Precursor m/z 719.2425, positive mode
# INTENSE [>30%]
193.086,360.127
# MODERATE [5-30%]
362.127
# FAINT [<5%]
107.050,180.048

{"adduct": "[2M+H]+", "formula": "C19H21NO4S", "fragments": "360.127 C19H22NO4S+, 193.086 C11H13O3+, 180.048 C9H10NOS+", "diagnostic_ions": "107.050 = hydroxybenzyl", "smiles": "O=C(O)CCCOc1ccc(CNC(=O)c2cc3c(s2)CCC3)cc1", "instrument": "Bruker timsTOF Pro 2", "collision_energy": "20 eV", "ccs": "261.7"}
